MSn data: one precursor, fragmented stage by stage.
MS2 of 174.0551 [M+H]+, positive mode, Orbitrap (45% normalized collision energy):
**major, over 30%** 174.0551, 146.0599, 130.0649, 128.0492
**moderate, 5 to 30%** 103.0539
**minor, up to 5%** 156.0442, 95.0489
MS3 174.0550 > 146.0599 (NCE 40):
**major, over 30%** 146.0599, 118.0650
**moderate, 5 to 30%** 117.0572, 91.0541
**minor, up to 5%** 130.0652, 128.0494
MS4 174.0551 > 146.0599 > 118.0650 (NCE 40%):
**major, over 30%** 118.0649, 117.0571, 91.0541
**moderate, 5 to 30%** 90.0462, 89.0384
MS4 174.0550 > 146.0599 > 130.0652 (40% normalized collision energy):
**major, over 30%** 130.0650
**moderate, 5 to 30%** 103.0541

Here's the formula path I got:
C10H8NO2+ -(CO)-> C9H8NO+ -(CO)-> C8H8N+
C10H8NO2+ -(CO)-> C9H8NO+ -(O)-> C9H8N+
Q: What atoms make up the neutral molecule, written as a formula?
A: C10H7NO2
Q: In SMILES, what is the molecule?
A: O=C(O)c1cncc2ccccc12
Q: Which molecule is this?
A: Isoquinoline-4-carboxylic acid
